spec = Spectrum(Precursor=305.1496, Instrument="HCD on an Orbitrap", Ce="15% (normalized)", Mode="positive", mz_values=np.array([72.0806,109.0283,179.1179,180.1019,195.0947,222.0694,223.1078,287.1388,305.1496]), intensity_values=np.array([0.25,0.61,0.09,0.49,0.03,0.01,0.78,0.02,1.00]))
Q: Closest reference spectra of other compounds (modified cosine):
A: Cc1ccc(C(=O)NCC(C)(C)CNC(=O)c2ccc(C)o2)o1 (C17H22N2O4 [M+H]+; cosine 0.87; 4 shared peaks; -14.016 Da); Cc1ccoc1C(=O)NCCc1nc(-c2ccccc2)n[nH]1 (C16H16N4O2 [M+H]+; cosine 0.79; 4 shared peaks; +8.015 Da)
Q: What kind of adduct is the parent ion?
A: [M+H]+
Q: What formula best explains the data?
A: C16H20N2O4
Q: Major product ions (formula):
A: 223.1078 C11H15N2O3+; 180.1019 C10H14NO2+; 179.1179 C10H15N2O+; 109.0283 C6H5O2+; 72.0806 C4H10N+
Q: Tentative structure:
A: c1(C)occc1C(=O)NCCCCNC(=O)c1ccoc1C
